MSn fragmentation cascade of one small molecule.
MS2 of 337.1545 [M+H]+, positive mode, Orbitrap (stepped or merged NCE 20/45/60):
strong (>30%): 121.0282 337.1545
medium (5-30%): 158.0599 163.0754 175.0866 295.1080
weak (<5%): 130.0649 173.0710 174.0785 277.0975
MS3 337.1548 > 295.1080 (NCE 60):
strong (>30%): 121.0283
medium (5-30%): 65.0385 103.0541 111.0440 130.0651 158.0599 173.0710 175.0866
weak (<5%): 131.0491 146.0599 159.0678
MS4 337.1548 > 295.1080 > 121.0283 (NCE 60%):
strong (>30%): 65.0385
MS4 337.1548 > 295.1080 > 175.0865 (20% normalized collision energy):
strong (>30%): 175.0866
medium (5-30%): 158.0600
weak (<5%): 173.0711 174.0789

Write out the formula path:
C20H21N2O3+ -(C3H6)-> C17H15N2O3+ -(C10H10N2O)-> C7H5O2+
C20H21N2O3+ -(C3H6)-> C17H15N2O3+ -(C7H4O2)-> C10H11N2O+
{"formula": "C20H20N2O3", "smiles": "C(=O)(NCc1cncc(-c2ccoc2)c1)c1ccc(OC(C)C)cc1"}
